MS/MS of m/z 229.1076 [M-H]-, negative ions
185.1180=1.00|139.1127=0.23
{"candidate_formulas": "C11H18O5 (-2.4 ppm), C7H14F4N4 (-2.5 ppm), C12H19FOS (+3.5 ppm)", "formula": "C11H18O5", "class": "Medium-chain hydroxy acids and derivatives", "smiles": "C=C(C(=O)O)C(CCCCCCO)C(=O)O", "name": "2-(6-hydroxyhexyl)-3-methylidenebutanedioic acid", "instrument": "Orbitrap ID-X", "collision_energy": "NCE 30%"}
